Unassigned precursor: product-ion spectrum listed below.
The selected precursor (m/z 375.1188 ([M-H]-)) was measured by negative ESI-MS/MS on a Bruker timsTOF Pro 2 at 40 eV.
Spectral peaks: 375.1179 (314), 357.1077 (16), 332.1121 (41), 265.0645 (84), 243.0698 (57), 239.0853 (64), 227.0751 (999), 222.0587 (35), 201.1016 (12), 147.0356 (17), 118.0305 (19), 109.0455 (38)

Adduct [M-H]- -> M = 375.1188 + 1.0073 = 376.1261 Da
Accurate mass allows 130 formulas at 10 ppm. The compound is C19H21FN2O3S (+1.0 ppm, 10 rings plus double bonds).
Product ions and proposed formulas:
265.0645 C12H13N2O3S-, loss of C7H7F
239.0853 C11H15N2O2S-, loss of C8H5FO
222.0587 C11H12NO2S-, loss of C8H8FNO
109.0455 C7H6F-, loss of C12H14N2O3S
Putative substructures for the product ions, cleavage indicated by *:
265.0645 *C(=O)Nc1ccc(S(=O)(=O)NC2CCCC2)cc1
239.0853 *Nc1ccc(S(=O)(=O)NC2CCCC2)cc1
222.0587 *c1ccc(S(=O)(=O)NC2CCCC2)cc1
109.0455 *c1ccc(F)cc1C
Compound: Cc1cc(F)ccc1C(=O)Nc1ccc(S(=O)(=O)NC2CCCC2)cc1; Formula: C19H21FN2O3S
